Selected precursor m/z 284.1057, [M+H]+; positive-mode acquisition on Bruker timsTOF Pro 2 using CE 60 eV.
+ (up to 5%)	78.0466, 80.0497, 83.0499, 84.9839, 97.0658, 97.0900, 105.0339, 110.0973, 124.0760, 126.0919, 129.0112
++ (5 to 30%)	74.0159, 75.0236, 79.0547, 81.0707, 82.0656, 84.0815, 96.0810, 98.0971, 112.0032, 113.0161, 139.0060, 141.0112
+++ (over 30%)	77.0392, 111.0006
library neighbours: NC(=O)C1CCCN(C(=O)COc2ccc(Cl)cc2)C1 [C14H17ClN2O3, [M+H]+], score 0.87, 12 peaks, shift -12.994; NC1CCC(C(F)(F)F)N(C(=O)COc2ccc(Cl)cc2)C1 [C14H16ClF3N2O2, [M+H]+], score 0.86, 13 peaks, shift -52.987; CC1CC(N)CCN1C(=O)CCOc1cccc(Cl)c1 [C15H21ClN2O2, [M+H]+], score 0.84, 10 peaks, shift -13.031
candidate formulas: C13H10FN7 (+0.9 ppm), C14H18ClNO3 (+3.2 ppm), C9H19Cl2N5O (+6.2 ppm), C9H18FN3O4S (-6.3 ppm), C10H16F3N3OS (+6.4 ppm); 30 CHNOPSFCl formulas within 10 ppm
formula: C14H18ClNO3
diagnostic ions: 77.0392 = phenyl
smiles: c1cccc(Cl)c1OCC(=O)N1CCCC1(C)CO
